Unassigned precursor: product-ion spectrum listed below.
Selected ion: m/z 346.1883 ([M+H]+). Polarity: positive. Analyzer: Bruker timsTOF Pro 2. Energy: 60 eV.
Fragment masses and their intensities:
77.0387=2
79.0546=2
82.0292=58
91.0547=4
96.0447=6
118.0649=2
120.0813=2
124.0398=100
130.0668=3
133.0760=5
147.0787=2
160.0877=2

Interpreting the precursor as [M+H]+ gives M = 346.1883 - 1.0073, i.e. 345.1810 Da.
37 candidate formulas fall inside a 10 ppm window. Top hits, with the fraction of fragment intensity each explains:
C14H24FN5O4 -0.6 ppm, 100%
C17H23N5O3 +2.7 ppm, 100%
C11H24N9O2P +5.7 ppm, 100%
C12H21F2N9O -7.8 ppm, 100%
C15H22F3N5O +9.8 ppm, 100%
Coverage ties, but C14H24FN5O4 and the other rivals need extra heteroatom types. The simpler C17H23N5O3 is right (+2.7 ppm; RDBE 9).
Main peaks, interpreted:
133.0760 C8H9N2+, loss of C9H15N3O3
124.0398 C6H6NO2+, loss of C11H18N4O
96.0447 C5H6NO+, loss of C12H18N4O2
91.0547 C7H7+, loss of C10H17N5O3
82.0292 C4H4NO+, loss of C13H20N4O2
Fragment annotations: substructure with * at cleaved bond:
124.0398 *C(=O)c1nc(C)oc1C
96.0447 *c1nc(C)oc1C
Match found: C17H23N5O3 / n1c(C)oc(C)c1C(=O)N1CC(c2nc(COC)n[nH]2)C(C2CC2)C1
